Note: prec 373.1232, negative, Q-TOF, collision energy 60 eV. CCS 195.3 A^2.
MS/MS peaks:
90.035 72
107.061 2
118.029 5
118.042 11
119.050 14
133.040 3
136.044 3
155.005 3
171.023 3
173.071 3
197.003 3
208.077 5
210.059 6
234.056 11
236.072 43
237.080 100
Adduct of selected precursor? [M-H]-. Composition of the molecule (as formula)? C19H22N2O4S. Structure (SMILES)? c1c(C(=O)Nc2cccc(S(=O)(=O)NC(C)(C)C)c2)ccc2c1CCO2.
